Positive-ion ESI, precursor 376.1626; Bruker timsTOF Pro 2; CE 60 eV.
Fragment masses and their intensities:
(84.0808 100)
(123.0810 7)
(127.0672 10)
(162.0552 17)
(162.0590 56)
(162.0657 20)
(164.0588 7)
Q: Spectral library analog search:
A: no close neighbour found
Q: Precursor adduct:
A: [M+Na]+
Q: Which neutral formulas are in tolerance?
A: C20H23N3O3 (-1.6 ppm), C14H29Cl2N5O (-4.4 ppm), C10H24ClF4N7 (+4.5 ppm), C16H27N5S2 (+7.3 ppm), C15H29ClFN3OS (+8.5 ppm); 47 CHNOPSFCl formulas within 10 ppm
Q: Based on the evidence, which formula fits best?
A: C20H23N3O3
Q: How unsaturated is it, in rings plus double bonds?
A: 11
Q: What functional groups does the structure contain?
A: amide; pyridine; furan
Q: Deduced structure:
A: Cc1cc(C(=O)N2CCCCCC2c2ccc(C)o2)c2c(C)noc2n1
